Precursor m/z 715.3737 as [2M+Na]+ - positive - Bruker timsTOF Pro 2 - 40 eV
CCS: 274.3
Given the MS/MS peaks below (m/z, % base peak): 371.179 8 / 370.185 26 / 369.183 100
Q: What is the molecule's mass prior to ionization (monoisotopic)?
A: 346.1926
Q: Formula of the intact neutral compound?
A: C16H30N2O4S
Q: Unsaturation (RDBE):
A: 3
